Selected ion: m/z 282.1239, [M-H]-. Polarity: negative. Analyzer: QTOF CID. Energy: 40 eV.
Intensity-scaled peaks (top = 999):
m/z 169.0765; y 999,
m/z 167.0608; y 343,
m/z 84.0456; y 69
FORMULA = C16H17N3O2
SMILES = O=C(Nc1cccnc1-c1ccccc1)N1CCC(O)C1
